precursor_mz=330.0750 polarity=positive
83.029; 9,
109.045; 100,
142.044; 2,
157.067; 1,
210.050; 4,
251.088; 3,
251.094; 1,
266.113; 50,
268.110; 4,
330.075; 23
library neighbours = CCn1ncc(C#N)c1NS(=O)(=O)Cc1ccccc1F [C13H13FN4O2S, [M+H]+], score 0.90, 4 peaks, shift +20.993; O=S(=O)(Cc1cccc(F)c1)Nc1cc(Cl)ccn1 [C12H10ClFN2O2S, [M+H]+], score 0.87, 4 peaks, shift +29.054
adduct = [M+H]+
formula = C13H16FN3O2S2
smiles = CC(C)(C)c1nnc(NS(=O)(=O)Cc2cccc(F)c2)s1
instrument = Bruker timsTOF Pro 2
collision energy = stepped 20/40/60 eV
ccs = 167.0
